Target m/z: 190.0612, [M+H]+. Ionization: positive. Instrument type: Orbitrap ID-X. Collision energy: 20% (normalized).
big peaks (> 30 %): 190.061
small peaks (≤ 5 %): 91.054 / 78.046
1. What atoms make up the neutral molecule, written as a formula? C9H7N3O2
2. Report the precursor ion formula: C9H8N3O2+
3. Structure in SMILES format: O=C(O)c1cccc(-n2ccnn2)c1
4. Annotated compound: 3-(1H-1,2,3-triazol-1-yl)benzoic acid
